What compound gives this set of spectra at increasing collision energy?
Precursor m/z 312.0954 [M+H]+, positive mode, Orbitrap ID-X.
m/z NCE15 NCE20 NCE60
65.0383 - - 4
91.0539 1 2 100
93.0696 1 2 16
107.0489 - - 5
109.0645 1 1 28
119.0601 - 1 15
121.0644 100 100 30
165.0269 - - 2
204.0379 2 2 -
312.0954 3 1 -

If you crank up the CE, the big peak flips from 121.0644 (C8H9O+) to 91.0539 (C7H7+).
Based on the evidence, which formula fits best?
C14H12F3N3O2
Annotation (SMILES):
COc1ccccc1CNC(=O)c1nccc(C(F)(F)F)n1
